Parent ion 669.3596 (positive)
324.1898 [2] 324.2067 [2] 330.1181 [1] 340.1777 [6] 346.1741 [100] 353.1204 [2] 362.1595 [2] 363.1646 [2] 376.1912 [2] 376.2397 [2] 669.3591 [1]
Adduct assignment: [2M+Na]+. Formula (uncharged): C16H25N3O4. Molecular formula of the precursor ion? C32H50N6NaO8+. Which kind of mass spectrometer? Bruker timsTOF Pro 2. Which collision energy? 20 eV. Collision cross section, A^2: 246.2.
